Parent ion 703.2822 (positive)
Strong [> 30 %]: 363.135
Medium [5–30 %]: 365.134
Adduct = [2M+Na]+
Neutral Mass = 340.1457
Formula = C16H24N2O4S
Instrument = Bruker timsTOF Pro 2
Collision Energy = 40 eV
Ccs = 257.6
